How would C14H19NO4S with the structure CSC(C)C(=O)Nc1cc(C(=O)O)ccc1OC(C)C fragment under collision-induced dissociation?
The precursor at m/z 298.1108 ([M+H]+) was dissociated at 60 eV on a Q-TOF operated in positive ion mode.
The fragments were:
75.027:999[C3H7S+] 80.050:681 90.035:36[C6H4N+] 91.054:103 92.051:62[C6H6N+] 93.034:42[C6H5O+] 96.046:26 106.030:46[C6H4NO+] 108.045:516[C6H6NO+] 110.060:45[C6H8NO+] 120.044:28[C7H6NO+] 124.040:26[C6H6NO2+] 136.040:284[C7H6NO2+] 153.042:55[C7H7NO3+] 154.050:85[C7H8NO3+] 180.068:36
